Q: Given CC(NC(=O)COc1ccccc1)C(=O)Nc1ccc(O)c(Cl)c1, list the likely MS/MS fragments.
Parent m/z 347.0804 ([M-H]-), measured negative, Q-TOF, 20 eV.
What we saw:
93.0352: I = 162 C6H5O-; 110.0251: I = 24 C5H4NO2-; 142.0066: I = 89 C6H5ClNO-; 154.0068: I = 52 C7H5ClNO-; 164.0717: I = 52 C9H10NO2-; 167.9849: I = 81 C7H3ClNO2-; 200.0115: I = 69; 211.0286: I = 127 C9H8ClN2O2-; 213.0443: I = 382 C9H10ClN2O2-; 253.0388: I = 414 C11H10ClN2O3-; 289.0751: I = 91 C15H14ClN2O2-; 347.0809: I = 999 C17H16ClN2O4-
CCS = 183.0
